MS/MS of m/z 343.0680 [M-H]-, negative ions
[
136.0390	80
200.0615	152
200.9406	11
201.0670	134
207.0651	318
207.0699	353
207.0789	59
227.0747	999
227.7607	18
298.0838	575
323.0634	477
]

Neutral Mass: 344.0755
Candidate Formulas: C13H14F2N4O3S (-0.6 ppm), C9H18F5N2O2PS (+1.7 ppm), C8H17F5N4OS2 (-3.2 ppm), C11H18ClFN2O7 (-9.8 ppm), C14H13N6O3P (-9.9 ppm); 112 CHNOPSFCl formulas within 10 ppm
Formula: C13H14F2N4O3S
Fragments: 323.0634 C13H12FN4O3S-
Smiles: COC1CC(c2ncn[nH]2)N(S(=O)(=O)c2cccc(F)c2F)C1
Name: 5-[(2S,4R)-1-(2,3-difluorobenzenesulfonyl)-4-methoxypyrrolidin-2-yl]-1H-1,2,4-triazole
Instrument: Bruker timsTOF Pro 2
Collision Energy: 20 eV
Ccs: 238.8
